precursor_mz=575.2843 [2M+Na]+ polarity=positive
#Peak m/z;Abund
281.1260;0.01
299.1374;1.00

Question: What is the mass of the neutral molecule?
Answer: 276.1474
Question: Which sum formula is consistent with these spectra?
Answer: C15H20N2O3
Question: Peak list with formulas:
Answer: 299.1374 C15H20N2NaO3+
Question: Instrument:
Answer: Bruker timsTOF Pro 2
Question: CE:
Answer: 60 eV
Question: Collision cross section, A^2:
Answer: 233.5
